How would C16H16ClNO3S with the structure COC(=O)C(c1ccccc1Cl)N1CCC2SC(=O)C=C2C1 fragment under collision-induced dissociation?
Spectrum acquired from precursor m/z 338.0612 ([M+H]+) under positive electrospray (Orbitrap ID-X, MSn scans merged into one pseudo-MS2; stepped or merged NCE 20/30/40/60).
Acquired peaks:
**Abundant [> 30 %]** 155.0258 [C8H8ClO+]
**Less abundant [5–30 %]** 51.0230 [C4H3+]; 65.0385 [C5H5+]; 77.0385 [C6H5+]; 91.0542 [C7H7+]; 95.0491 [C6H7O+]; 105.0335 [C7H5O+]; 125.0152 [C7H6Cl+]; 138.9945 [C7H4ClO+]; 139.0057; 183.0209 [C9H8ClO2+]; 338.0616 [C16H17ClNO3S+]
**Low abundance [≤ 5 %]** 109.0648 [C7H9O+]; 112.0074 [C6H5Cl+]; 129.0102; 133.0284 [C8H5O2+]; 278.0405 [C14H13ClNOS+]
